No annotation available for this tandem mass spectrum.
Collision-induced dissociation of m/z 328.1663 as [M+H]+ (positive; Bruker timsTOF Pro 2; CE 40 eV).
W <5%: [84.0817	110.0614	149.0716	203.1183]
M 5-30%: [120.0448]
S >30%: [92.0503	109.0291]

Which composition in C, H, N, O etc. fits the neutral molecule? C18H21N3O3
Which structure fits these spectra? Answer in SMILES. Cc1cccc(C(=O)N2CCC(NC(=O)c3ccoc3C)CC2)n1
Name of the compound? 2-methyl-N-[1-(6-methylpyridine-2-carbonyl)piperidin-4-yl]furan-3-carboxamide
